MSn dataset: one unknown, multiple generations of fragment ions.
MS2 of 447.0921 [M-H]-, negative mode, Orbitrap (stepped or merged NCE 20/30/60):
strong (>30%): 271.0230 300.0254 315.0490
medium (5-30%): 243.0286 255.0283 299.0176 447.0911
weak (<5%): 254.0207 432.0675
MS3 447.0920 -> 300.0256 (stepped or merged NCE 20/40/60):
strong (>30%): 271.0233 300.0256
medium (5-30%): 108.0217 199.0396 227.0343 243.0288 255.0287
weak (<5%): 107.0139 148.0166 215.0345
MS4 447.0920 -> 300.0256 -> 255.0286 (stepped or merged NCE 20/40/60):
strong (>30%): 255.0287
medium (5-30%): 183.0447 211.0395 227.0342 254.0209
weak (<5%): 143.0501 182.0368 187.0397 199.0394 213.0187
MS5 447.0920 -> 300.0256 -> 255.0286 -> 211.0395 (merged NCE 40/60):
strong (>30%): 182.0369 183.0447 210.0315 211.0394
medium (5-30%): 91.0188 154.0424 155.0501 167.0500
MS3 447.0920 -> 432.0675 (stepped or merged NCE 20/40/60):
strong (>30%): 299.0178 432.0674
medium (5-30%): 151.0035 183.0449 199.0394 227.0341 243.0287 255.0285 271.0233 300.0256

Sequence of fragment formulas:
C21H19O11- -(C6H11O4)-> C15H8O7- -(CHO2)-> C14H7O5- -(CO2)-> C13H7O3-
C21H19O11- -(CH3)-> C20H16O11-
formula: C21H20O11
class: Flavonoid glycosides
smiles: COc1c(-c2ccc(O)c(OC3OCC(O)C(O)C3O)c2)oc2cc(O)cc(O)c2c1=O
name: Quercetin 3-methyl ether 3'-xyloside
